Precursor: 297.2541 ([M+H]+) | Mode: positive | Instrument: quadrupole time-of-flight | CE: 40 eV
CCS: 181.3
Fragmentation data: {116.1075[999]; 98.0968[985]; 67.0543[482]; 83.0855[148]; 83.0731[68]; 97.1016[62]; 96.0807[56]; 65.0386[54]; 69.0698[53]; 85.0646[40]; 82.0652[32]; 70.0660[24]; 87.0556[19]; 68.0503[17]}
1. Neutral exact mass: 296.2464
2. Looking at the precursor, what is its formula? C17H33N2O2+
3. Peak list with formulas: 116.1075 C6H14NO+, 98.0968 C6H12N+, 97.1016 C7H13+, 96.0807 C6H10N+, 83.0855 C6H11+, 83.0731 C5H9N+, 67.0543 C5H7+, 65.0386 C5H5+
4. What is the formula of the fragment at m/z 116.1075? C6H14NO+
5. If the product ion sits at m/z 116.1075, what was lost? C11H19NO
6. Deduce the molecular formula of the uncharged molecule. C17H32N2O2
7. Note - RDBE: 3
8. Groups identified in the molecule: alcohol; urea
9. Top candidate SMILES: C(CC1CCCCC1)C(C)NC(=O)N(C)CC1CC(O)C1
